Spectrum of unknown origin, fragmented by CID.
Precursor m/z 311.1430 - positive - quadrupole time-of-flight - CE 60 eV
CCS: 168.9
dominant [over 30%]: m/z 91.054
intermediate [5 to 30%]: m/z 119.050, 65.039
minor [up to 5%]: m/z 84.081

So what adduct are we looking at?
[M+H]+
Neutral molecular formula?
C15H22N2O3S
Elucidated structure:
CCS(=O)(=O)N1CCC(NC(=O)c2cccc(C)c2)CC1
